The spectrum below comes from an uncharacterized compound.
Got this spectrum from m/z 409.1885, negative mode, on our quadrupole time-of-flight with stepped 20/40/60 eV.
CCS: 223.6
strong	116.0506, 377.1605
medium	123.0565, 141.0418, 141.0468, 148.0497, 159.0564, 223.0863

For [M-H]- the neutral molecule weighs 409.1885 + 1.0073 = 410.1958.
10 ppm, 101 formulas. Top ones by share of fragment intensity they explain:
C15H26N10O2S -0.8 ppm, 100%
C22H26N4O4 +0.9 ppm, 100%
C20H31N2O5P -3.1 ppm, 100%
C16H27N8O3P +3.4 ppm, 100%
C21H31ClN2O4 -3.6 ppm, 100%
Coverage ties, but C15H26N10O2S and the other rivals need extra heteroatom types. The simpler C22H26N4O4 is right (+0.9 ppm; RDBE 12).
Main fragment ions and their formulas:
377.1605 C21H21N4O3-, loss of methanol (CH4O)
223.0863 C14H11N2O-, loss of C8H14N2O3
159.0564 C9H7N2O-, loss of C13H18N2O3
141.0468 C9H5N2-, loss of C13H20N2O4
123.0565 C6H7N2O-, loss of C16H18N2O3
116.0506 C8H6N-, loss of C14H19N3O4
Bond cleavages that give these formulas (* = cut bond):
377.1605 *C1(c2nc(C3CCOCC3)no2)CCN(C(=O)c2cccc3cc[nH]c23)CC1
223.0863 *C1(*)CCN(C(=O)c2cccc3cc[nH]c23)CC1
159.0564 *N(*)C(=O)c1cccc2cc[nH]c12
116.0506 *c1cccc2cc[nH]c12
Assigned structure c1c[nH]c2c(C(=O)N3CCC(OC)(c4nc(C5CCOCC5)no4)CC3)cccc12; molecular formula C22H26N4O4.
